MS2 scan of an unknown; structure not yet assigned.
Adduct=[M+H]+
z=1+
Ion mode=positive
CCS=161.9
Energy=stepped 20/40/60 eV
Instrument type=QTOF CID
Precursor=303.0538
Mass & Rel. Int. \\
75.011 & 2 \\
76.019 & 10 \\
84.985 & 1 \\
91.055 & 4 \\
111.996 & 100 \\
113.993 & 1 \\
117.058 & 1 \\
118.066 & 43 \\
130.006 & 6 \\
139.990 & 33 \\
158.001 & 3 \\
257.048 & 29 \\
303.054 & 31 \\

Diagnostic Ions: 91.055 = benzyl/tropylium
Formula: C15H11ClN2O3
Rdbe: 11
Groups: carboxylic acid, amide, benzene ring, pyridine, aryl chloride
Smiles: O=C(O)C1CN(C(=O)c2ccc(Cl)cn2)c2ccccc21
Name: 1-(5-chloropyridine-2-carbonyl)-2,3-dihydro-1H-indole-3-carboxylic acid
